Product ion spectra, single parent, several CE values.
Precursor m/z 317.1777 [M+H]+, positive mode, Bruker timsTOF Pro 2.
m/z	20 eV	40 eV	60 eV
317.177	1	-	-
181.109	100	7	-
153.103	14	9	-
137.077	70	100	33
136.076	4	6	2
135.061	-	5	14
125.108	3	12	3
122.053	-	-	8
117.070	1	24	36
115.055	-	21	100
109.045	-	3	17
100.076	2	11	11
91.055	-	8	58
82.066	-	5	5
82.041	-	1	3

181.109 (C8H13N4O+) rules the low-energy spectrum, and 115.055 (C9H7+) rules the high-energy one.
fragments: 181.109 C8H13N4O+, 137.077 C9H10F+, 135.061 C9H8F+, 117.070 C9H9+, 115.055 C9H7+, 109.045 C7H6F+, 100.076 C5H10NO+, 91.055 C7H7+
formula: C17H21FN4O
smiles: Cc1cc(F)ccc1C(C)n1cc(CN2CCCCC2=O)nn1
